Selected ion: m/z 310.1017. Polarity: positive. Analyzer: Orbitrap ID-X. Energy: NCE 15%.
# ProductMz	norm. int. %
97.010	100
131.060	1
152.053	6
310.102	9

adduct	[M+H]+
candidate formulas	C8H16ClN7O4 (-2.6 ppm), C17H15N3OS (+2.7 ppm), C9H19N5O3S2 (+4.8 ppm); 25 CHNOPSFCl formulas within 5 ppm
formula	C17H15N3OS
fragments	152.053 C8H10NS+, 97.010 C5H5S+
smiles	O=C(c1cnc2ccccc2n1)N(Cc1ccsc1)C1CC1
